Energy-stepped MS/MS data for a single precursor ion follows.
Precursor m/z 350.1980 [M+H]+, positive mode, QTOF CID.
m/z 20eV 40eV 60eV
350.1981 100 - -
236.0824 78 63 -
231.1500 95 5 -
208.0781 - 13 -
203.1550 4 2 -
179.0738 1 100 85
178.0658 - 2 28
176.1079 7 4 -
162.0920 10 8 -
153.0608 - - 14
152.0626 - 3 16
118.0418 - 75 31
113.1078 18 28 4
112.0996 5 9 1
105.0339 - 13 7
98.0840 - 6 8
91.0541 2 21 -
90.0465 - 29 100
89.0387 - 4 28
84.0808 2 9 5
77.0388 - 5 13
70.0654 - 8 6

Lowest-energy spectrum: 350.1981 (C20H24N5O+) on top. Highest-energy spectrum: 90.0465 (C7H6+) on top.
Assign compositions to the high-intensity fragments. 236.0824 C14H10N3O+, 231.1500 C14H19N2O+, 162.0920 C10H12NO+, 118.0418 C6H4N3+, 113.1078 C6H13N2+, 105.0339 C7H5O+, 91.0541 C7H7+, 90.0465 C7H6+. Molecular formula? C20H23N5O. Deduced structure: CC1CN(C)CCN1C(=O)c1ccc(Cn2nnc3ccccc32)cc1.
